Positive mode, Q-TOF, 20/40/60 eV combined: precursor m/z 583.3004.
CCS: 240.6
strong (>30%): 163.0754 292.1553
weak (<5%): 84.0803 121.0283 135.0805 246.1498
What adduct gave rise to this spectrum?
[2M+H]+
Neutral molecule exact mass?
291.1471
Which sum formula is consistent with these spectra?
C16H21NO4
Note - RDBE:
7
Translate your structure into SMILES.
CCCOc1cccc(C(=O)N2CCC(C)(C(=O)O)C2)c1
Give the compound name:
3-methyl-1-(3-propoxybenzoyl)pyrrolidine-3-carboxylic acid
